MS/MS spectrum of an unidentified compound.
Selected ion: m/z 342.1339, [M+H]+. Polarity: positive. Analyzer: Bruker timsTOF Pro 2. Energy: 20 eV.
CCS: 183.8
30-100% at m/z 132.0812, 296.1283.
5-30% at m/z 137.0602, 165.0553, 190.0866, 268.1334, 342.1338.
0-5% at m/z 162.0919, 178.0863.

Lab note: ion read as [M+H]+, so M = 342.1339 - 1.0073 = 341.1266 Da.
10 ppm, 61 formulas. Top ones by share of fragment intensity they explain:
C19H19NO5 +0.9 ppm, 100%
C12H19N7O3S -1.1 ppm, 100%
C16H20FNO6 -2.5 ppm, 100%
C14H20ClN5O3 +3.4 ppm, 100%
C13H20N5O4P +3.9 ppm, 100%
Fragment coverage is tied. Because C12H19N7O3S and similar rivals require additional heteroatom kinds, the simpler C19H19NO5 is chosen (+0.9 ppm; RDBE 11).
How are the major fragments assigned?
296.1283 C18H18NO3+, loss of formic acid (or H2O + CO) (CH2O2)
268.1334 C17H18NO2+, loss of C2H2O3
190.0866 C11H12NO2+, loss of C8H8O3
137.0602 C8H9O2+, loss of C11H11NO3
132.0812 C9H10N+, loss of C10H10O5
Fragmentation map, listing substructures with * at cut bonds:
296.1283 *C1c2ccccc2CCN1C(=O)COc1cccc(OC)c1
268.1334 *c1cccc(OCC(=O)N2CCc3ccccc3C2*)c1
190.0866 *OCC(=O)N1CCc2ccccc2C1*
137.0602 *COc1cccc(OC)c1
All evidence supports C19H19NO5 with the connectivity COc1cccc(OCC(=O)N2CCc3ccccc3C2C(=O)O)c1.
